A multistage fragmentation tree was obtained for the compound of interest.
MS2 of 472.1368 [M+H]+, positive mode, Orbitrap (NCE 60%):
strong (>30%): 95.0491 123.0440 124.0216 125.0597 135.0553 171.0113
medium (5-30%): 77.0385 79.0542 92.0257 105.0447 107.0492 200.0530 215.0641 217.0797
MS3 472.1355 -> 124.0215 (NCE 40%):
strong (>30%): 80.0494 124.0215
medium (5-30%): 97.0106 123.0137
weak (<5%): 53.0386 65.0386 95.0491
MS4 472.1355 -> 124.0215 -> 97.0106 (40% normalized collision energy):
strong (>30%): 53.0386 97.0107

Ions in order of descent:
C23H26N3O4S2+ -(C17H20N2O4S)-> C6H6NS+ -(CHN)-> C5H5S+
1. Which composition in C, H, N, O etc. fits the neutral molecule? C23H25N3O4S2
2. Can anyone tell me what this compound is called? BI-6C9
3. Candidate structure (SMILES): COc1ccc(S(=O)(=O)NCCCC(=O)Nc2ccc(Sc3ccc(N)cc3)cc2)cc1
